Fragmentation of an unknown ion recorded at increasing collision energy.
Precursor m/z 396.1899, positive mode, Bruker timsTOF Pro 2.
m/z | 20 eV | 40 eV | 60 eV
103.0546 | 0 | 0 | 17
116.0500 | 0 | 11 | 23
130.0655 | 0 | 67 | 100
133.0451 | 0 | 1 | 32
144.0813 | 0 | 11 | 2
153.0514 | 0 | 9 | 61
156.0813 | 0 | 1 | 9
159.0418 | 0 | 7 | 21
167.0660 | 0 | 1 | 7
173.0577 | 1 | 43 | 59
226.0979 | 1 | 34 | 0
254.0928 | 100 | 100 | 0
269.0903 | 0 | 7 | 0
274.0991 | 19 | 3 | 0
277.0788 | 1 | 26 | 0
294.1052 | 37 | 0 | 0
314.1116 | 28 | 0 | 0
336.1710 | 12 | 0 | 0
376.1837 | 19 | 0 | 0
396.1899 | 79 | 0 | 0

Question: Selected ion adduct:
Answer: [M+H]+
Question: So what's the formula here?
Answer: C20H24F3N3O2
Question: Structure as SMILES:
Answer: CC(Cc1nc(CC(=O)NC2CCCCC2)no1)c1cccc(C(F)(F)F)c1
